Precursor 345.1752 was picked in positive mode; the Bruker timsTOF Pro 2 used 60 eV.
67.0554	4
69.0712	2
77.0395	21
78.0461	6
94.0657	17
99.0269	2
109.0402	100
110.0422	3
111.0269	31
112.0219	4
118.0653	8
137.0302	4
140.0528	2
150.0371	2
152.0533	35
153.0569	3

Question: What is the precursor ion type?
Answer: [M+H]+
Question: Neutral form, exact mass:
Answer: 344.1671
Question: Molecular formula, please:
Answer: C18H24N4OS
Question: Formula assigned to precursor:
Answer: C18H25N4OS+
Question: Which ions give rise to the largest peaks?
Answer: 152.0533 C8H10NS+; 118.0653 C8H8N+; 111.0269 C6H7S+; 109.0402 C5H5N2O+; 94.0657 C6H8N+
Question: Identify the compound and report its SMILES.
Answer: Cc1nc(C2CCCN2C(=O)c2cc(C)n(C(C)C3CC3)n2)cs1
